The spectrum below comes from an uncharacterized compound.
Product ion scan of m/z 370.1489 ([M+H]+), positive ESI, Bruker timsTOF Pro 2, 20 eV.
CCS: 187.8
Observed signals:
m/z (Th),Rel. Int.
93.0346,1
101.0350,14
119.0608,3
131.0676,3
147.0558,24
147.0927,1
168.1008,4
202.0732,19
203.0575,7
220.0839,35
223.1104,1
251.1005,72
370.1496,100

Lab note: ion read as [M+H]+, so M = 370.1489 - 1.0073 = 369.1416 Da.
Taking C16H18F3N5O2 from the 76 candidates at 10 ppm (+1.0 ppm error, RDBE 9).
Main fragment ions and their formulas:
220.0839 C9H10N5O2+, loss of C7H9F3
203.0575 C9H7N4O2+, loss of C7H12F3N
Substructures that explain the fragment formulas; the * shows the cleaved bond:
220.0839 *NC(=O)Cn1nnn(-c2ccccc2)c1=O
203.0575 *C(=O)Cn1nnn(-c2ccccc2)c1=O
Structure: O=C(Cn1nnn(-c2ccccc2)c1=O)NC1CCC(C(F)(F)F)CC1 (C16H18F3N5O2).
